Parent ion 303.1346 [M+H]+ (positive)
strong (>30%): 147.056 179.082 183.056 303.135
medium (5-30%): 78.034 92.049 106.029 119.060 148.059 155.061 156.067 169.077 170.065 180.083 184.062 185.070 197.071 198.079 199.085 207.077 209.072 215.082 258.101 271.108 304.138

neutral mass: 302.1267
formula: C16H18N2O4
fragments: 258.101 C14H14N2O3+, 207.077 C10H11N2O3+, 198.079 C12H10N2O+, 179.082 C9H11N2O2+, 147.056 C8H7N2O+, 119.060 C7H7N2+, 106.029 C6H4NO+, 78.034 C5H4N+
smiles: COC(=O)c1cccnc1N1CCOC(c2ccc(C)o2)C1
instrument: Bruker timsTOF Pro 2
collision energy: stepped 20/40/60 eV
ccs: 165.8
